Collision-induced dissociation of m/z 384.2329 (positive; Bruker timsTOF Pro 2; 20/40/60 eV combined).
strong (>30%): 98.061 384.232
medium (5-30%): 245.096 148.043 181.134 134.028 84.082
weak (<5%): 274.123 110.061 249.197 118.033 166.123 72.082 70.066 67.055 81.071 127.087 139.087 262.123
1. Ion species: [M+H]+
2. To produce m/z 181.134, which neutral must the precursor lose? C9H17NO2S
3. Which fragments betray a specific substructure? 84.082 = tetrahydropyridinium (piperidine type); 70.066 = pyrrolinium (proline/pyrrolidine immonium)
4. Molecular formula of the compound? C19H33N3O3S
5. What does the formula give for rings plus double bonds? 5
6. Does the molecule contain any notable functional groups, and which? sulfonamide; urea; piperidine; pyrrolidine
7. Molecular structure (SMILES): O=C(NC1CC1C1CCCCC1)N1CCC(S(=O)(=O)N2CCCC2)CC1
